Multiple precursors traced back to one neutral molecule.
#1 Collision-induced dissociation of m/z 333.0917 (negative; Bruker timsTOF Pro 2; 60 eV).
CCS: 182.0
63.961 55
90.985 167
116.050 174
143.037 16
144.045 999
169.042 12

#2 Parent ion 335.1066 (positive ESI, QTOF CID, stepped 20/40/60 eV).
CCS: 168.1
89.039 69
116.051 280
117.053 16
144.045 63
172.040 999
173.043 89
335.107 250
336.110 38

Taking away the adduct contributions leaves 334.0990 from 333.0917 as [M-H]-; 334.0993 from 335.1066 as [M+H]+.
FORMULA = C16H18N2O4S
FRAGMENTS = from the [M-H]- precursor, 144.045 C9H6NO-; 116.050 C8H6N-; 90.985 C2H3O2S-; 63.961 O2S-
SMILES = CC1CN(C(=O)c2cccc3ccc(O)nc23)CCS(=O)(=O)C1
